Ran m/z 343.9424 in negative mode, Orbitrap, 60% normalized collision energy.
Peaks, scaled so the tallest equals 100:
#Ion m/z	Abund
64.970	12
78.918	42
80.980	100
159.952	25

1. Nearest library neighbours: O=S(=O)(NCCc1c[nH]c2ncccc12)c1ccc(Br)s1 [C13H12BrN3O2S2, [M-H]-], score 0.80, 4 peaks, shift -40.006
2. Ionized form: [M-H]-
3. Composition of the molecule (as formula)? C12H12BrNO2S2
4. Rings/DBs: 7
5. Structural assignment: Cc1ccccc1CNS(=O)(=O)c1ccc(Br)s1
